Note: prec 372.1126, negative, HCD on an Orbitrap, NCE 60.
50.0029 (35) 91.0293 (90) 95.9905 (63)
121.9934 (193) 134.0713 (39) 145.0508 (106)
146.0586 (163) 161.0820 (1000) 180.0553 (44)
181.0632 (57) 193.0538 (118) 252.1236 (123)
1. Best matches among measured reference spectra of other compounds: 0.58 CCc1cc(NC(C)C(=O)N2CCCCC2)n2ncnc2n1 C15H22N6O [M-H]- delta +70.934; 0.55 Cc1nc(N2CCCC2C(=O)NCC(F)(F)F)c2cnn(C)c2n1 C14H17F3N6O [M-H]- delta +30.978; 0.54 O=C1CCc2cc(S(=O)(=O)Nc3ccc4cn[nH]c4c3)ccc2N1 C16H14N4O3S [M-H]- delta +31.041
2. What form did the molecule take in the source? [M+HCOO]-
3. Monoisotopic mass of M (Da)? 327.1154
4. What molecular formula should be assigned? C16H17N5OS
5. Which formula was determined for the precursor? C17H18N5O3S-
6. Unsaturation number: 11
7. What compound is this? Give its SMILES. S(CC(=O)Nc1ccccc1)c1ccc2nnc(C(C)C)n2n1
